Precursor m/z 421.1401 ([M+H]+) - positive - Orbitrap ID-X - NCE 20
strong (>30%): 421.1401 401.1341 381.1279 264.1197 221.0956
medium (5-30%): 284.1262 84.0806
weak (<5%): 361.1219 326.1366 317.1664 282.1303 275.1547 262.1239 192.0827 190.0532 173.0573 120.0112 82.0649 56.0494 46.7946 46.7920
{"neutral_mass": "420.1331", "diagnostic_ions": "84.0806 = tetrahydropyridinium (piperidine type)", "formula": "C18H23F3N2O4S", "smiles": "CNC(=O)CS(=O)(=O)C1CCN(C(=O)CCc2ccc(C(F)(F)F)cc2)CC1"}
